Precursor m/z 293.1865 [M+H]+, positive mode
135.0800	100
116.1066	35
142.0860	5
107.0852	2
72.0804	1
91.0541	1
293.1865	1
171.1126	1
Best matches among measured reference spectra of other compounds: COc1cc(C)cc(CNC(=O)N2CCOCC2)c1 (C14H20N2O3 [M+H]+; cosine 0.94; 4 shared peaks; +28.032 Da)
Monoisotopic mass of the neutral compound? 292.1787
Possible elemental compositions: C16H24N2O3 (+1.8 ppm), C13H25FN2O4 (-2.1 ppm), C14H26F2N2S (+2.6 ppm), C15H29ClO3 (-4.4 ppm); 7 CHNOPSFCl formulas within 5 ppm
What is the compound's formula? C16H24N2O3
Precursor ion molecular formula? C16H25N2O3+
Major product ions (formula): 142.0860 C7H12NO2+; 135.0800 C9H11O+; 116.1066 C6H14NO+
Putative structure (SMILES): CCOc1ccccc1CNC(=O)N1CCCOC(C)C1
MS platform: Orbitrap ID-X
Which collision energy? 20% (normalized)
